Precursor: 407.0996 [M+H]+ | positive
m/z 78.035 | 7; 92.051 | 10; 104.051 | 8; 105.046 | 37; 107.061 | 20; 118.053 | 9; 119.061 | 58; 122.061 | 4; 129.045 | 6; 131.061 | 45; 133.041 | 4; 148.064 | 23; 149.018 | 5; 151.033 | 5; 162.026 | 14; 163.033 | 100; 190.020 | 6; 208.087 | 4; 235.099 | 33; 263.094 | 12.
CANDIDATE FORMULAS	C14H24F2O7S2 (-2.0 ppm), C18H16F2N4O3S (+3.0 ppm), C26H15FN2S (-4.1 ppm); 224 CHNOPSFCl formulas within 10 ppm
FORMULA	C18H16F2N4O3S
FRAGMENTS	129.045 C8H5N2+
SMILES	COC(=O)C(NC(=O)Cn1c(SC(F)F)nc2ccccc21)c1ccccn1
INSTRUMENT	Bruker timsTOF Pro 2
COLLISION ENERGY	60 eV
CCS	191.3
